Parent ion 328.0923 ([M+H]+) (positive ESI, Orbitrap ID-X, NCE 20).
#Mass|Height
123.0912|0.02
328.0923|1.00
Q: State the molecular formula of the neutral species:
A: C14H15F2N3O2S
Q: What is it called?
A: 1-{[1-(3,5-difluorobenzenesulfonyl)azetidin-3-yl]methyl}-2-methyl-1H-imidazole
Q: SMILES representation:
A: Cc1nccn1CC1CN(S(=O)(=O)c2cc(F)cc(F)c2)C1
